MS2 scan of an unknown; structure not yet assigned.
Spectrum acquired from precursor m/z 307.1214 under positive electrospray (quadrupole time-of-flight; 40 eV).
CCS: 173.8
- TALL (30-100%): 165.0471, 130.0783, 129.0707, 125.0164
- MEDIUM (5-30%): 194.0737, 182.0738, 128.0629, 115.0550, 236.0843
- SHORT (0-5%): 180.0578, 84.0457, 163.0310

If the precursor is [M+H]+, then M = 307.1214 - 1.0073 = 306.1141 Da.
Formula: C16H19ClN2O2, +2.0 ppm, RDBE 8 (one of 44 candidates at 10 ppm).
Main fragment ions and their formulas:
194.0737 C11H13ClN+, loss of C5H7NO2
165.0471 C10H10Cl+, loss of C6H10N2O2
130.0783 C10H10+, loss of C6H10ClN2O2
129.0707 C10H9+, loss of C6H11ClN2O2
125.0164 C7H6Cl+, loss of C9H14N2O2; chlorobenzyl
Fragments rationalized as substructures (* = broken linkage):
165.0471 *CCCC(*)c1ccccc1Cl
125.0164 *C(*)c1ccccc1Cl
Everything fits CC(=O)N1CC(C(=O)N2CCCC2c2ccccc2Cl)C1, a C16H19ClN2O2 molecule.
